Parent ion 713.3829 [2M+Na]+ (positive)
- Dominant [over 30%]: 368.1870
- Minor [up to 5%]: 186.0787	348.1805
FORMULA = C18H24FN5O
SMILES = Cn1nccc1CN1CC(F)CC1CNC(=O)c1cc[nH]c1C1CC1
INSTRUMENT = Bruker timsTOF Pro 2
COLLISION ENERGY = stepped 20/40/60 eV
CCS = 255.5
